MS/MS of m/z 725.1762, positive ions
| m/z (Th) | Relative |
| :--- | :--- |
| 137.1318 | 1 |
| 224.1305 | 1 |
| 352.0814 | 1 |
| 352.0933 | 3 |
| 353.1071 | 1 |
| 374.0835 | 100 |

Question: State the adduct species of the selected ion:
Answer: [2M+Na]+
Question: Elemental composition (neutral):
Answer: C15H12F3N5O2
Question: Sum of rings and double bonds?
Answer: 11
Question: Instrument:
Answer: Bruker timsTOF Pro 2
Question: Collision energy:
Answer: 20 eV
Question: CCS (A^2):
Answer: 234.7
